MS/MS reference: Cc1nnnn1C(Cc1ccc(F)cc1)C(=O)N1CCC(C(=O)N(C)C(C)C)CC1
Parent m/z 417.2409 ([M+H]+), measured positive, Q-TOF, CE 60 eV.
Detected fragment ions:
Intense [over 30%] at m/z 82.0651 [C5H8N+], 109.0452 [C7H6F+], 121.0450 [C8H6F+], 126.0918 [C7H12NO+], 146.0405 [C9H5FN+], 162.0591.
Moderate [5 to 30%] at m/z 112.0762 [C6H10NO+], 136.0558 [C8H7FN+].
Collision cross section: 198.3
